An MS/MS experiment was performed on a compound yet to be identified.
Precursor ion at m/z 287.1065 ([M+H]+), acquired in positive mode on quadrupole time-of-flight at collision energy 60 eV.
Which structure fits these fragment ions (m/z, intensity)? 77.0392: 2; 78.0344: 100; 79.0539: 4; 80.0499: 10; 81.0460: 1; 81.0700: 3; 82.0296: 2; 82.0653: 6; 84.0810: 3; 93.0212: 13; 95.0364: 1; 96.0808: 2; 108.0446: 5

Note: [M+H]+ assumed; M = 287.1065 - 1.0073 = 286.0992 Da.
formula_candidates=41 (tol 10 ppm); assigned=C12H18N2O4S; error=+1.7 ppm; rdbe=5
Main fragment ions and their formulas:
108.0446 C6H6NO+, loss of C6H13NO3S
93.0212 C5H3NO+, loss of C7H16NO3S
84.0810 C5H10N+, loss of C7H9NO4S
82.0653 C5H8N+, loss of C7H11NO4S
80.0499 C5H6N+, loss of C7H13NO4S
79.0539 C6H7+, loss of C6H12N2O4S
78.0344 C5H4N+, loss of C7H15NO4S
These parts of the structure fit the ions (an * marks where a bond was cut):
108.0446 *c1cccnc1OC
93.0212 *Oc1ncccc1*
84.0810 *N1CCCC1(*)C
82.0653 *N1CCCC1(*)C
Annotated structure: {1-[(2-methoxypyridin-3-yl)sulfonyl]-2-methylpyrrolidin-2-yl}methanol (C12H18N2O4S), COc1ncccc1S(=O)(=O)N1CCCC1(C)CO
